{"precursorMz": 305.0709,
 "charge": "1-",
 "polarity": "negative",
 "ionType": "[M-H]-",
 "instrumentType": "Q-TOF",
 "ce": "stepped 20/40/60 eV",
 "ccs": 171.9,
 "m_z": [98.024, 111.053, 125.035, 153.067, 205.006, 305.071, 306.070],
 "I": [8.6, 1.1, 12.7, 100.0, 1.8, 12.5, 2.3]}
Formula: C15H15ClN2O3
Smiles: O=C1CC(N(C(=O)Cc2ccc(Cl)cc2)C2CC2)C(=O)N1
Name: 2-(4-chlorophenyl)-N-cyclopropyl-N-(2,5-dioxopyrrolidin-3-yl)acetamide
